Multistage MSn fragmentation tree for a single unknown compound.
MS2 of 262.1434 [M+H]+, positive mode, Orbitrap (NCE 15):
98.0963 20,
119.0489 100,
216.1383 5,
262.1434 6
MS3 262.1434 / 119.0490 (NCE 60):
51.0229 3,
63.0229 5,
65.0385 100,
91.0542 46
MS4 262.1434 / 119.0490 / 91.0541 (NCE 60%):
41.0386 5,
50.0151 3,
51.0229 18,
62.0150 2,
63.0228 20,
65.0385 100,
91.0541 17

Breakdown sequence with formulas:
C15H20NO3+, minus C7H13NO2 gives C8H7O+, minus CO gives C7H7+
formula: C15H19NO3
smiles: Cc1ccccc1C(=O)NC1(C(=O)O)CCCCC1
